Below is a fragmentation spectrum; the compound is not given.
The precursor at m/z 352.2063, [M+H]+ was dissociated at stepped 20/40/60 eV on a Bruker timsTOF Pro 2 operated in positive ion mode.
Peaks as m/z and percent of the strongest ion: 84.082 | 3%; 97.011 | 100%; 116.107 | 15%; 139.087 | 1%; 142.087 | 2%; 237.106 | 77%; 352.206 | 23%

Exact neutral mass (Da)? 351.1980. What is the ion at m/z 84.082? C5H10N+. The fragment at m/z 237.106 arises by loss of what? C6H13NO. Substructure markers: 84.082 = tetrahydropyridinium (piperidine type). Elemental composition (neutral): C18H29N3O2S. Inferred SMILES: c1ccc(CN2CCC(CNC(=O)N3CCCC(OC)C3)CC2)s1.
